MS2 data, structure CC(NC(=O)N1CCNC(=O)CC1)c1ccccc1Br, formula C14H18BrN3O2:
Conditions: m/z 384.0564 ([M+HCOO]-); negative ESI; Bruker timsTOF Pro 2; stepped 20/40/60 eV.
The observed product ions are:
[78.920,8]
[113.071,36]
[267.013,9]
[338.052,100]
Ion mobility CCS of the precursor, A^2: 180.1
